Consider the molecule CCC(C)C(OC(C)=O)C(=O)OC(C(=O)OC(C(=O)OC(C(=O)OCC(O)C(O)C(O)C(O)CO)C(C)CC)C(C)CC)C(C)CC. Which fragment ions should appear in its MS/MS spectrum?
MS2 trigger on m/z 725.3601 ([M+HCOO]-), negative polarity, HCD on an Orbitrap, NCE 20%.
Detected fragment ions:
TALL (above 30% of base peak): 287.148 [C14H23O6-],401.216 [C20H33O8-]. MEDIUM (5-30%): 131.071 [C6H11O3-],173.081 [C8H13O4-],515.284 [C26H43O10-].
